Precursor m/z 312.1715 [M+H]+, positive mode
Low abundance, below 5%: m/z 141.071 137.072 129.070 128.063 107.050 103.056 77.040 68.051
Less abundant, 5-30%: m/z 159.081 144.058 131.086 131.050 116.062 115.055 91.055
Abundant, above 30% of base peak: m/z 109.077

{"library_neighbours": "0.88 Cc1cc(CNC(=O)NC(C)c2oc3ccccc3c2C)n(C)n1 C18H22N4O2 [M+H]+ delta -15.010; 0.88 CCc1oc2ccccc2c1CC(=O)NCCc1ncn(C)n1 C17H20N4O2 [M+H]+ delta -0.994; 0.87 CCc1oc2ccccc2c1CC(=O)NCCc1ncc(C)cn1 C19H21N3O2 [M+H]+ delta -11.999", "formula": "C18H21N3O2", "fragments": "159.081 C11H11O+, 144.058 C8H6N3+, 131.086 C10H11+, 131.050 C9H7O+, 116.062 C9H8+, 115.055 C9H7+, 109.077 C6H9N2+, 91.055 C7H7+", "smiles": "Cc1n[nH]c(C)c1CC(=O)NC(C)c1oc2ccccc2c1C", "instrument": "Bruker timsTOF Pro 2", "collision_energy": "60 eV", "ccs": "173.9"}
